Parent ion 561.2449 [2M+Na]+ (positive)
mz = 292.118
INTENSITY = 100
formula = C14H15N5O
fragments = 292.118 C14H15N5NaO+
instrument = Bruker timsTOF Pro 2
collision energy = 20/40/60 eV combined
ccs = 238.8
